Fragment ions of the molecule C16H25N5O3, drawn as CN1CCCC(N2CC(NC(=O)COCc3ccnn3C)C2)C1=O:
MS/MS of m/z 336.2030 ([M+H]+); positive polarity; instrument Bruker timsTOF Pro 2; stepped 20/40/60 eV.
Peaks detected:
strong (>30%): 336.2033 95.0609
medium (5-30%): 167.1182 84.0812 82.0657 141.1026
weak (<5%): 240.1343 112.0760 139.1234 210.1239 108.0813 208.1087 113.0837
